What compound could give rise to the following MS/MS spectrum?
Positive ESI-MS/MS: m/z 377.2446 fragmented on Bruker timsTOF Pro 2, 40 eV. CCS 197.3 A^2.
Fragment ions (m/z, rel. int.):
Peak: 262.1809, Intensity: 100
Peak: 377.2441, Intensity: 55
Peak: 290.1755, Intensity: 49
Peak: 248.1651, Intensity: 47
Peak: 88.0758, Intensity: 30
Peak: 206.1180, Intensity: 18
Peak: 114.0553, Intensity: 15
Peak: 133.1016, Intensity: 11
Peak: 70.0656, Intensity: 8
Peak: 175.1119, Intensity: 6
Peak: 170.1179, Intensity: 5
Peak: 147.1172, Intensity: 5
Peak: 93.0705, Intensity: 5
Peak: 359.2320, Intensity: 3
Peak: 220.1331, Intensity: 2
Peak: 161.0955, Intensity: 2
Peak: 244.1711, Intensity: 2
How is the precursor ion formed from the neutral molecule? [M+H]+. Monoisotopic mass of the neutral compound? 376.2362. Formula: C21H32N2O4. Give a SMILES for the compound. CC1(O)CN(C(=O)CC23CC4CC(C2)CC(C(=O)N2CC(C)(O)C2)(C4)C3)C1.
